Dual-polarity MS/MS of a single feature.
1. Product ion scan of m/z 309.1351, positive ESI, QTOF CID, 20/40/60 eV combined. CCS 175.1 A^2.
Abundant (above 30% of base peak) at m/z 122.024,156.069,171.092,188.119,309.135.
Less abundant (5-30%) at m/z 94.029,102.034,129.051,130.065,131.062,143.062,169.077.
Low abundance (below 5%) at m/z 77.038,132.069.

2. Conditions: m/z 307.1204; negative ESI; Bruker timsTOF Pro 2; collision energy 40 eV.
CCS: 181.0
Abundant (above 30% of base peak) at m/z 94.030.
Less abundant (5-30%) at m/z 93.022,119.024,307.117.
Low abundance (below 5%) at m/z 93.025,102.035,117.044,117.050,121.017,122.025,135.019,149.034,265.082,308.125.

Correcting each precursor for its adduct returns 308.1278 from 309.1351 as [M+H]+, 308.1277 from 307.1204 as [M-H]-.
Formula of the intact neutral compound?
C17H16N4O2
Key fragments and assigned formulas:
from the [M+H]+ precursor, 188.119 C11H14N3+, 171.092 C11H11N2+, 169.077 C11H9N2+, 156.069 C10H8N2+, 122.024 C6H4NO2+
SMILES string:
n1c(CNC(=O)c2ccc(O)nc2)n(C2CC2)c2ccccc12
